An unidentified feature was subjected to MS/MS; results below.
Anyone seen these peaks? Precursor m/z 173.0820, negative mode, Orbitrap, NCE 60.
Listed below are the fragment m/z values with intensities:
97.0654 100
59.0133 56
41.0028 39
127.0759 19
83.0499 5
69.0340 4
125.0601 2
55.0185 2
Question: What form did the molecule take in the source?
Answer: [M-H]-
Question: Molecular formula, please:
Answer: C8H14O4
Question: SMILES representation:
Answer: CC(O)(C(=O)O)C1CCOCC1
